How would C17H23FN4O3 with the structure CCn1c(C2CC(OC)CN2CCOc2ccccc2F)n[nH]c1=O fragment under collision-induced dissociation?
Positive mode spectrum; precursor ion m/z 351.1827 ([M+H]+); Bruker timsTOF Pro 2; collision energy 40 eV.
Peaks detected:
over 30%: [238.1242 [C13H17FNO2+] 206.0981 [C12H13FNO+] 94.0655 [C6H8N+]]
5 to 30%: [96.0811 [C6H10N+]]
up to 5%: [139.0560 [C8H8FO+] 127.0997 [C5H11N4+]]
CCS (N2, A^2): 181.3
